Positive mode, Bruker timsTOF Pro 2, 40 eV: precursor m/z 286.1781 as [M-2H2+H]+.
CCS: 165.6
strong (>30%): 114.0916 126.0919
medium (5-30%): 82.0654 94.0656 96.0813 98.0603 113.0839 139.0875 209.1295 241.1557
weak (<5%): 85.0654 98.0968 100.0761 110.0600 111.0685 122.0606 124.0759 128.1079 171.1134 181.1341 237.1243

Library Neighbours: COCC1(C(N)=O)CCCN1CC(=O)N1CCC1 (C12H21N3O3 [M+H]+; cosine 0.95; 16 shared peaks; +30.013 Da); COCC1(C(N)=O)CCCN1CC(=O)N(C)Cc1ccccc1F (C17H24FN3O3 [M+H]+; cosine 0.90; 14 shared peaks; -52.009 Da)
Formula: C14H23N7
Rdbe: 7
Smiles: Cc1nc(C2CCCCN2Cc2ncnn2C(C)C)n[nH]1
